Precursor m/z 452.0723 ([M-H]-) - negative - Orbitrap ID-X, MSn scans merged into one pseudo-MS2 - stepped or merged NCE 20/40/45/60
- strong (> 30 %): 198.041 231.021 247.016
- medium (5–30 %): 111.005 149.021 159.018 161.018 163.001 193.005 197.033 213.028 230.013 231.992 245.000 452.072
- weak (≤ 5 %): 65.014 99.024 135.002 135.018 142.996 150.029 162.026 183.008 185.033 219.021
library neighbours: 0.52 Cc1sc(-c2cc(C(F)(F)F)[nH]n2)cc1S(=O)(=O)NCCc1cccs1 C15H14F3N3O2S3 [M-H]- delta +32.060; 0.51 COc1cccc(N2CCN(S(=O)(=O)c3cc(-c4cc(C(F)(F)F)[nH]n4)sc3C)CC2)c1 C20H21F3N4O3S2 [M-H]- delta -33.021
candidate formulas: C21H22F2NO2PS2 (-0.4 ppm), C20H18F3N3O2S2 (+0.7 ppm), C30H12FNO3 (-1.2 ppm), C18H15F3N5O4P (-4.0 ppm); 165 CHNOPSFCl formulas within 5 ppm
formula: C20H18F3N3O2S2
groups: sulfonamide; benzene ring; thiophene; pyrazole; trifluoromethyl
smiles: Cc1sc(-c2cc(C(F)(F)F)[nH]n2)cc1S(=O)(=O)N1CC=C(c2ccccc2)CC1
